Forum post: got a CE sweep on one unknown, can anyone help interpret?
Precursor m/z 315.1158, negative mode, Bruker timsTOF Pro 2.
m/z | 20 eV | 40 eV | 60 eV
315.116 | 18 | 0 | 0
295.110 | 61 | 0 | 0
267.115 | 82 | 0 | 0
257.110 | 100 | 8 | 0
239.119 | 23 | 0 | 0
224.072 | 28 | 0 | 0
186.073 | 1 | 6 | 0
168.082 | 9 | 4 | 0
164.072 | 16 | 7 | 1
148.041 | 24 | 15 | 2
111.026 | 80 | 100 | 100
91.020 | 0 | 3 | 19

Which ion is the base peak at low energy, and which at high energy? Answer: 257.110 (C15H14FN2O-) and 111.026 (C6H4FO-), respectively.
ADDUCT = [M-H]-
FRAGMENTS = 295.110 C17H15N2O3-; 257.110 C15H14FN2O-; 239.119 C15H15N2O-; 164.072 C9H10NO2-; 111.026 C6H4FO-
FORMULA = C17H17FN2O3
SMILES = CCNC(=O)c1cccc(NC(=O)COc2ccccc2F)c1
